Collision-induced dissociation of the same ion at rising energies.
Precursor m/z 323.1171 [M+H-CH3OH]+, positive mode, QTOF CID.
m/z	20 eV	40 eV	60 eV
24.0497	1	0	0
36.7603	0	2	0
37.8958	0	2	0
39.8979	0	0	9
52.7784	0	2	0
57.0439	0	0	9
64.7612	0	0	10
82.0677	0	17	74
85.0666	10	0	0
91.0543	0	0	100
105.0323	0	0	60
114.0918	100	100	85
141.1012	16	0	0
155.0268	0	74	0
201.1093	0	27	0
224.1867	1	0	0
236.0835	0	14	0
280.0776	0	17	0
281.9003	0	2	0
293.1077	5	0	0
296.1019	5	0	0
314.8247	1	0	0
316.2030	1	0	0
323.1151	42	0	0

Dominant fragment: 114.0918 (C6H12NO+) at low energy, 91.0543 (C7H7+) at high energy.
Q: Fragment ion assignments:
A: 236.0835 C13H15ClNO+; 155.0268 C8H8ClO+; 141.1012 C7H13N2O+; 114.0918 C6H12NO+; 105.0323 C7H5O+; 91.0543 C7H7+; 85.0666 C5H9O+
Q: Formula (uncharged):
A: C17H23ClN2O4
Q: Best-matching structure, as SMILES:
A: CNC(=O)C1(COC)CCCN1C(=O)Cc1cccc(OC)c1Cl
Q: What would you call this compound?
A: 1-[2-(2-chloro-3-methoxyphenyl)acetyl]-2-(methoxymethyl)-N-methylpyrrolidine-2-carboxamide
